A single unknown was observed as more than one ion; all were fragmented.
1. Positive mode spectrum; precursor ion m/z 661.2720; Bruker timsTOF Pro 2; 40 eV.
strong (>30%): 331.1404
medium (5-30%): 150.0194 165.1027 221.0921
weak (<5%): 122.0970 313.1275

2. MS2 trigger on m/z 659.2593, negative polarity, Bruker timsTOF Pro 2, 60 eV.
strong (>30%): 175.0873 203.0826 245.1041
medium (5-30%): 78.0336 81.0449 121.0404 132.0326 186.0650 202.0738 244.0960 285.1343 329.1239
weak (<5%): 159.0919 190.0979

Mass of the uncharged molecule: 330.1324 from 661.2720 as [2M+H]+; 330.1333 from 659.2593 as [2M-H]-.
Formula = C16H18N4O4
Fragments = from the [2M+H]+ precursor, 331.1404 C16H19N4O4+, 221.0921 C11H13N2O3+, 165.1027 C9H13N2O+, 150.0194 C7H4NO3+
Smiles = CC(C)C(NC(=O)c1cncc(C(=O)O)c1)c1nc(C2CC2)no1
